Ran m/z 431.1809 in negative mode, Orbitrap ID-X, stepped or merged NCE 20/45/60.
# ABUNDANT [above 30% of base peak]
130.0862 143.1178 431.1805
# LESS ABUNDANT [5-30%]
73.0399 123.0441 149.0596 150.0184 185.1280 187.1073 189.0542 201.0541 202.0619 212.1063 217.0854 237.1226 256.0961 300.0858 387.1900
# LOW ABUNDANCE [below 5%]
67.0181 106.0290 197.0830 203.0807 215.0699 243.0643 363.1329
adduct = [M-H]-
candidate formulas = C12H30Cl2N10O3 (+0.5 ppm), C22H31ClF2O4 (+0.7 ppm), C18H32F4N2OS2 (-2.4 ppm), C22H28N2O7 (-3.4 ppm), C23H32ClF3S (+3.8 ppm); 79 CHNOPSFCl formulas within 5 ppm
formula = C22H28N2O7
fragments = 256.0961 C15H14NO3-; 201.0541 C12H9O3-; 189.0542 C11H9O3-; 143.1178 C7H15N2O-; 130.0862 C6H12NO2-
smiles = Cc1c(CCC(=O)NCC(=O)NC(CC(C)C)C(=O)O)c(=O)oc2c(C)c(O)ccc12
name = EiM07-28458
